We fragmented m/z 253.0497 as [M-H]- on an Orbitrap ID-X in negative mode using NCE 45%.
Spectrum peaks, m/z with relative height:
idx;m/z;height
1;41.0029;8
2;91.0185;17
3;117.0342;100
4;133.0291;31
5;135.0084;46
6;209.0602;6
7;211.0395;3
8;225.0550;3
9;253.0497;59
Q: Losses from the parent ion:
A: CO (carbon monoxide) to 225.0550
Q: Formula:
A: C15H10O4
Q: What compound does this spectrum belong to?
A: 4',5-Dihydroxyflavone
Q: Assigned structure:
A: c1(O)cccc2oc(-c3ccc(O)cc3)cc(=O)c12
